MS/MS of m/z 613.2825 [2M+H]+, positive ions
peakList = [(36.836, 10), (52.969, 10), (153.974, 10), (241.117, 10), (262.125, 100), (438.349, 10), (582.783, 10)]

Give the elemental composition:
C16H19FN2O3
Q: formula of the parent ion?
C32H39F2N4O6+
Which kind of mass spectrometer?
Bruker timsTOF Pro 2
Collision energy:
40 eV
Collision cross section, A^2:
225.8
